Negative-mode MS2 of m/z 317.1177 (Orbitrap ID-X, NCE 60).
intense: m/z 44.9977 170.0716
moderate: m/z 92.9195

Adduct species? [M+Cl]-
Formulas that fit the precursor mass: C8H20ClFN8 (-0.2 ppm), C16H18N4O (+0.8 ppm), C13H19FN4O2 (-3.2 ppm); 7 CHNOPSFCl formulas within 5 ppm
Elemental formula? C16H18N4O
Product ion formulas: 170.0716 C10H8N3-
Ring/double-bond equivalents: 10
What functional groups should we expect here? urea; benzene ring; pyrimidine
Write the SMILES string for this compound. CC1(NC(=O)Nc2cnc(-c3ccccc3)nc2)CCC1
